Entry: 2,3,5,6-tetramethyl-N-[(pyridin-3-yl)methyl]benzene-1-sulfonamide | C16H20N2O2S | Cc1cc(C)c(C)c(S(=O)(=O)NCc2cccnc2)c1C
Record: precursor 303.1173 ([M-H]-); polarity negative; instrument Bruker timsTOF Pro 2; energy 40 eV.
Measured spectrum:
63.963: 100
64.971: 32
78.034: 6
78.037: 7
92.051: 6
149.100: 11
184.055: 4
197.068: 4
Collision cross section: 172.0
